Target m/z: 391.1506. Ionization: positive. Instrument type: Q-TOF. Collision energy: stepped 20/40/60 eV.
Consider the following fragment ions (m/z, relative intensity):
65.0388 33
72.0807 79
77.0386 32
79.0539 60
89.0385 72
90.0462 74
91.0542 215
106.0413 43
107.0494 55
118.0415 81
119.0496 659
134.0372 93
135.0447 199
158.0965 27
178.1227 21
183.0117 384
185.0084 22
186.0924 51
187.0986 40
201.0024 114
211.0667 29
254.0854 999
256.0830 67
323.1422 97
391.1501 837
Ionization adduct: [M+H]+
What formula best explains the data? C17H24F2N2O4S
Connectivity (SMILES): CCN(CC)S(=O)(=O)c1ccc(C)c(C(=O)N2CCC(OC(F)F)C2)c1
